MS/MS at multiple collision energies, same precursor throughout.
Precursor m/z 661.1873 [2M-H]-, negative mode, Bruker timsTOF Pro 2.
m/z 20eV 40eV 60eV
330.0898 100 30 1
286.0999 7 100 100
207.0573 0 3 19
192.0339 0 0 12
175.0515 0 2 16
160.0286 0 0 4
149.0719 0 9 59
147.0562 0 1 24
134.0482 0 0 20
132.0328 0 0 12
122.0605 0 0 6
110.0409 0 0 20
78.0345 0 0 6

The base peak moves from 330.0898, C16H13FN3O4-, at the lowest energy to 286.0999, C15H13FN3O2-, at the highest.
Question: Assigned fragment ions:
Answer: 330.0898 C16H13FN3O4-, 286.0999 C15H13FN3O2-, 207.0573 C10H8FN2O2-, 175.0515 C9H7N2O2-, 149.0719 C8H9N2O-, 147.0562 C8H7N2O-, 110.0409 C6H5FN-
Question: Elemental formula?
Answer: C16H14FN3O4
Question: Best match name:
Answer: 5-({[(3-fluorophenyl)carbamoyl]methyl}(methyl)carbamoyl)pyridine-2-carboxylic acid
Question: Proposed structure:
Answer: CN(CC(=O)Nc1cccc(F)c1)C(=O)c1ccc(C(=O)O)nc1
